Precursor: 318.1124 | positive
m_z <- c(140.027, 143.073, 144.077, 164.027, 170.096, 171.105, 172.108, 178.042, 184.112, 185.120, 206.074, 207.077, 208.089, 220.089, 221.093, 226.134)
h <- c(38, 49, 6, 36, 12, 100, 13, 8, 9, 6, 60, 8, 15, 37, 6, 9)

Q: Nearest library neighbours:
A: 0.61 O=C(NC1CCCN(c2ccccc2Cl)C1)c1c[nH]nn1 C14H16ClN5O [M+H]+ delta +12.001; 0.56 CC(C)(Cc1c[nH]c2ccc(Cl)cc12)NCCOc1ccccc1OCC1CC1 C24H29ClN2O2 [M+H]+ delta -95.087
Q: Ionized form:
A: [M+H]+
Q: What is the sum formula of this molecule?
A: C15H16ClN5O
Q: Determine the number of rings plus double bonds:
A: 10
Q: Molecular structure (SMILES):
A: O=C(Cn1cnnn1)N1CC2(CCCC2)c2cccc(Cl)c21
Q: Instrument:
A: Bruker timsTOF Pro 2
Q: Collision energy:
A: 40 eV
Q: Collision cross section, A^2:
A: 177.1
